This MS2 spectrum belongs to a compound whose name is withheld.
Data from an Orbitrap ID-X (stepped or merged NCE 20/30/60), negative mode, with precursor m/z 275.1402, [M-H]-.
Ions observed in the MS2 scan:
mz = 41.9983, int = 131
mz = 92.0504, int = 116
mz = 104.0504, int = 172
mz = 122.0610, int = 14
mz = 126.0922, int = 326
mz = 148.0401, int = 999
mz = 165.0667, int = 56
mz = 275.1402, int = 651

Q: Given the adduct [M-H]-, what is the neutral mass? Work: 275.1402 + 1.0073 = 276.1475 Da.
Note: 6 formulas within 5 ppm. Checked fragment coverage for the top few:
C15H20N2O3 +0.3 ppm, 100%
C8H20N8OS -2.2 ppm, 42%
C9H21N6O2P +4.0 ppm, 45%
Taking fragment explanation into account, C15H20N2O3 ranks highest (+0.3 ppm; RDBE 7).
Going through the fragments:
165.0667 C8H9N2O2-, loss of C7H10O
148.0401 C8H6NO2-, loss of C7H13NO
126.0922 C7H12NO-, loss of C8H7NO2
104.0504 C7H6N-, loss of C8H13NO3
92.0504 C6H6N-, loss of C9H13NO3
41.9983 CNO-, loss of C14H19NO2; cyanate
Bond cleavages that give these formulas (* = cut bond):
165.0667 *NC(Cc1ccccn1)C(=O)O
148.0401 *C(Cc1ccccn1)C(=O)O
126.0922 *NC(=O)C1CCCCC1
104.0504 *C(*)Cc1ccccn1
Note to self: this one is O=C(NC(Cc1ccccn1)C(=O)O)C1CCCCC1, C15H20N2O3.
